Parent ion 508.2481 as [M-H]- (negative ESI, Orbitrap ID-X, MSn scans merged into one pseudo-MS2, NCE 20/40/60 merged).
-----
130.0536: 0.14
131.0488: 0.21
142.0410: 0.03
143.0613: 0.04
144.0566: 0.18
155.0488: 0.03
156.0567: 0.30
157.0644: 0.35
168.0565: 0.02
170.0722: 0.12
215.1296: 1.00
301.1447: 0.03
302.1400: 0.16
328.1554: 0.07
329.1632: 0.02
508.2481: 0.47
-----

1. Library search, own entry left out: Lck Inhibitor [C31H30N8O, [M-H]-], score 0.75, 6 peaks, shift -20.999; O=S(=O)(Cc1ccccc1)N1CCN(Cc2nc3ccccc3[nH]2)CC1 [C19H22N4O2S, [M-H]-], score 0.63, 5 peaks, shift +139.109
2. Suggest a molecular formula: C26H35N7O2S
3. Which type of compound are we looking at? Organoheterocyclic compounds > Diazinanes > Piperazines
4. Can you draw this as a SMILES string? Cc1cnc(Nc2ccc(N3CCN(C)CC3)cc2)nc1Nc1cccc(S(=O)(=O)NC(C)(C)C)c1
